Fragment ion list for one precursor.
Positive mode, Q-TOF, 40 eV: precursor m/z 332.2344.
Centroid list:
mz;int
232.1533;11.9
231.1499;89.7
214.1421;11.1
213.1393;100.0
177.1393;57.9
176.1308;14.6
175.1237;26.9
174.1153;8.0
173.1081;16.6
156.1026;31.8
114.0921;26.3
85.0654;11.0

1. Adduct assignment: [M+H]+
2. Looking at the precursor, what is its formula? C19H30N3O2+
3. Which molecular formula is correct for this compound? C19H29N3O2
4. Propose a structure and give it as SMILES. CC(C)(C)C(=O)NCCC(=O)Nc1ccccc1N1CCCCC1
